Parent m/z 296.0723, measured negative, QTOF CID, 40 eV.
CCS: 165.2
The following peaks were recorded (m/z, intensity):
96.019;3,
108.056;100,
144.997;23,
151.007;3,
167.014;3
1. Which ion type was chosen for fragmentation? [M-H]-
2. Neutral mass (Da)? 297.0793
3. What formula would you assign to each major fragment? 151.007 C7H4ClN2-, 144.997 C5H3ClFN2-, 108.056 C5H6N3-
4. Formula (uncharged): C12H13ClFN5O
5. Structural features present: pyridine, aryl fluoride, aryl chloride
6. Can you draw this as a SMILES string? Fc1cc(Cl)cnc1NCC1CCC(c2ncn[nH]2)O1
